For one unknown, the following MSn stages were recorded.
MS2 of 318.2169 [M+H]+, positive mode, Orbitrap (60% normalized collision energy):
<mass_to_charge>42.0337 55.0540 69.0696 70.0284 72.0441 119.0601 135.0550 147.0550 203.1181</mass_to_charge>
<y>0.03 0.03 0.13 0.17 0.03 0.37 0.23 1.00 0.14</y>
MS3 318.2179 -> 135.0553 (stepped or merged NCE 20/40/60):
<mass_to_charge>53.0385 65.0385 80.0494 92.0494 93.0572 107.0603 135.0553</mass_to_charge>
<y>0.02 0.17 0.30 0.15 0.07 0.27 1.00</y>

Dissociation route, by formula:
C18H28N3O2+ -(C11H21NO)-> C7H7N2O+
FORMULA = C18H27N3O2
SMILES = CC1COCCN(C(=O)Nc2ccccc2N2CCCCC2)C1
